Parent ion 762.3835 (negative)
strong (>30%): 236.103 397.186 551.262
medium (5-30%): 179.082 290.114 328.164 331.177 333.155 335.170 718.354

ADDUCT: [M-H]-
FORMULA: C39H53N7O9
FRAGMENTS: 718.354 C37H48N7O8-
CLASS: Organic acids and derivatives > Carboxylic acids and derivatives > Amino acids, peptides, and analogues
SMILES: CCC(C)C1NC(=O)C2CCCN2C(=O)C(C(C)C)NC(=O)c2ccccc2NC(=O)C(Cc2ccc(O)cc2)NC(=O)C(C)NC(=O)C(C(C)O)NC1=O
INSTRUMENT: Orbitrap ID-X
COLLISION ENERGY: 30% (normalized)
